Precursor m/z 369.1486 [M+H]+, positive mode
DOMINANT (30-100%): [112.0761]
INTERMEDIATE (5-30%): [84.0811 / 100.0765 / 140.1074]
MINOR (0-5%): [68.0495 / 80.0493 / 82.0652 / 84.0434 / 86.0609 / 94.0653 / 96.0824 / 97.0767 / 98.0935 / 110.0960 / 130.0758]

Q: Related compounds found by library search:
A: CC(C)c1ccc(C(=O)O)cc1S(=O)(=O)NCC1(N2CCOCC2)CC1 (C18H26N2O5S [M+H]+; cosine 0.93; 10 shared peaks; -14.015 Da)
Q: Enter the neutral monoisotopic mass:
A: 368.1406
Q: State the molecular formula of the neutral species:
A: C17H24N2O5S
Q: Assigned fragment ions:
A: 140.1074 C8H14NO+; 112.0761 C6H10NO+; 100.0765 C5H10NO+; 97.0767 C5H9N2+; 84.0811 C5H10N+; 68.0495 C4H6N+
Q: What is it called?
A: 3,4-dimethyl-5-({[1-(morpholin-4-yl)cyclopropyl]methyl}sulfamoyl)benzoic acid
Q: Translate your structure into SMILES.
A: Cc1cc(C(=O)O)cc(S(=O)(=O)NCC2(N3CCOCC3)CC2)c1C
Q: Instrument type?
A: Bruker timsTOF Pro 2
Q: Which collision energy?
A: 60 eV
Q: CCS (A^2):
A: 184.0
